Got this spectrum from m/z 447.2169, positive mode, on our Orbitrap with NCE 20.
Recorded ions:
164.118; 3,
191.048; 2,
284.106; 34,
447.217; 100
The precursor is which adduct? [M+H]+. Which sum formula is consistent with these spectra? C21H30N6O3S. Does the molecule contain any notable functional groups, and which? amide; sulfonamide; pyridine; piperidine; piperazine; imidazole. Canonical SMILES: CC(C)n1cnc(S(=O)(=O)N2CCCC(C(=O)N3CCN(c4ccccn4)CC3)C2)c1. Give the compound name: 1-(1-{[1-(PROPAN-2-YL)-1H-IMIDAZOL-4-YL]SULFONYL}PIPERIDINE-3-CARBONYL)-4-(PYRIDIN-2-YL)PIPERAZINE.
